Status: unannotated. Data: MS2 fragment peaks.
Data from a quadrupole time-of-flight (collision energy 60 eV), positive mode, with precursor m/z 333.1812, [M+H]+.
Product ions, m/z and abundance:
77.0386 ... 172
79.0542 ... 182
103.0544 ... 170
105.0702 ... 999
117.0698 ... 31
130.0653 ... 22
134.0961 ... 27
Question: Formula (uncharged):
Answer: C18H24N2O4
Question: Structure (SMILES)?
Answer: COC(=O)C(C)(C)NC(=O)C1CC(=O)N(CCc2ccccc2)C1
